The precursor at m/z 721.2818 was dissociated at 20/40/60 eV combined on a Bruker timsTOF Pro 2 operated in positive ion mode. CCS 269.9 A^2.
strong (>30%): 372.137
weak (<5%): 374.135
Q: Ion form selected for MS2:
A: [2M+Na]+
Q: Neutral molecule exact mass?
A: 349.1460
Q: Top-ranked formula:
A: C17H23N3O3S
